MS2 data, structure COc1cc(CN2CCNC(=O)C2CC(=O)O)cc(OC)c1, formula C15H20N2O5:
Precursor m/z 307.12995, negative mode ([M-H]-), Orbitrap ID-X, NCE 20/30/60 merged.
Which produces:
abundant (above 30% of base peak): 111.05573 [C5H7N2O-] / 307.12878 [C15H19N2O5-] | less abundant (5-30%): 151.07567 [C9H11O2-] / 155.04532 [C6H7N2O3-] / 136.05217 [C8H8O2-] / 41.99800 [CNO-] / 263.13908 [C14H19N2O3-] / 70.02918 [C3H4NO-] / 151.03908 | low abundance (below 5%): 121.02876 [C7H5O2-] / 109.04001 [C5H5N2O-] / 289.11844 [C15H17N2O4-] / 72.04484 [C3H6NO-]
